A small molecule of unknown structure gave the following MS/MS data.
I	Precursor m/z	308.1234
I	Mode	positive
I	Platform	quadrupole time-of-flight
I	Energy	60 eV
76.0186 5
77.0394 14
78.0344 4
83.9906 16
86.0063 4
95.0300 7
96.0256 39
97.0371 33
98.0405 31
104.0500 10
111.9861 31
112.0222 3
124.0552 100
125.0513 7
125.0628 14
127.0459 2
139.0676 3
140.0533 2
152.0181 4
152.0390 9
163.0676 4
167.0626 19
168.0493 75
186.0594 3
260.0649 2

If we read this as [M+H]+, the neutral should be 308.1234 - 1.0073 = 307.1161 Da.
Formula: C15H18FN3OS, +2.2 ppm, RDBE 8 (one of 37 candidates at 10 ppm).
With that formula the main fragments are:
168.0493 C8H10NOS+, loss of C7H9FN2
152.0390 C7H5FN2O+, loss of C8H14NS
125.0628 C7H8FN+, loss of C8H11N2OS
124.0552 C7H7FN+, loss of C8H12N2OS
111.9861 C4H2NOS+, loss of C11H17FN2
104.0500 C7H6N+, loss of C8H13FN2OS
98.0405 C5H5FN+, loss of C10H14N2OS
96.0256 C5H3FN+, loss of C10H16N2OS
83.9906 C3H2NS+, loss of C12H17FN2O
Pieces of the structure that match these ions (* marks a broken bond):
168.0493 *C(=O)c1csc(C(C)(C)C)n1
152.0390 *C(=O)NC(*)c1cncc(F)c1
125.0628 *C(C)c1cncc(F)c1
124.0552 *C(C)c1cncc(F)c1
The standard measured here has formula C15H18FN3OS and structure CC(NC(=O)c1csc(C(C)(C)C)n1)c1cncc(F)c1.
